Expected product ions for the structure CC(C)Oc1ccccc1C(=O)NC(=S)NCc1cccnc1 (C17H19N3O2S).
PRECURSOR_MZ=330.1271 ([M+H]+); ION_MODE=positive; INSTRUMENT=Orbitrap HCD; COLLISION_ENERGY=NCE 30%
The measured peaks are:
big peaks (30-100%): 151.0325 [C7H7N2S+], 138.0551 [C7H8NO2+] | mid-size peaks (5-30%): 163.0756 [C10H11O2+], 93.0574 [C6H7N+] | small peaks (0-5%): 330.1277 [C17H20N3O2S+], 121.0285 [C7H5O2+], 43.0179 [C2H3O+], 180.1023 [C10H14NO2+]
